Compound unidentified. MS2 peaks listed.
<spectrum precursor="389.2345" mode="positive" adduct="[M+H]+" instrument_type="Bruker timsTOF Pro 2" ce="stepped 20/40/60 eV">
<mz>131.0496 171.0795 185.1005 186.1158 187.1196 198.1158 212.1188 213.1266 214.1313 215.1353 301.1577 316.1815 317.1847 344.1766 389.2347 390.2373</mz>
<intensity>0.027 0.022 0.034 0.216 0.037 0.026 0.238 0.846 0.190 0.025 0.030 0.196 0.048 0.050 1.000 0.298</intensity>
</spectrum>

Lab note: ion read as [M+H]+, so M = 389.2345 - 1.0073 = 388.2272 Da.
Mass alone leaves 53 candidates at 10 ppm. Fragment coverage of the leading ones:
C21H29FN4O2 -0.6 ppm, 62%
C24H28N4O +2.3 ppm, 72%
C14H26F2N10O +3.4 ppm, 62%
C17H25FN10 +6.3 ppm, 69%
C21H32N4OS -6.3 ppm, 62%
Assigned: C24H28N4O; ppm error +2.3; rings + double bonds 13.
Annotated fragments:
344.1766 C22H22N3O+, loss of dimethylamine or ethylamine (C2H7N)
316.1815 C21H22N3+, loss of C3H7NO
212.1188 C13H14N3+, loss of C11H15NO
186.1158 C12H14N2+, loss of C12H15N2O
Annotation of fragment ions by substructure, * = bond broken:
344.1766 *C(=O)c1ccc(C(C)Nc2ccc(-c3cn4c(n3)CCCC4)cc2)cc1
316.1815 *c1ccc(C(C)Nc2ccc(-c3cn4c(n3)CCCC4)cc2)cc1
212.1188 *Nc1ccc(-c2cn3c(n2)CCCC3)cc1
Structure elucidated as CC(Nc1ccc(-c2cn3c(n2)CCCC3)cc1)c1ccc(C(=O)N(C)C)cc1; its formula is C24H28N4O.
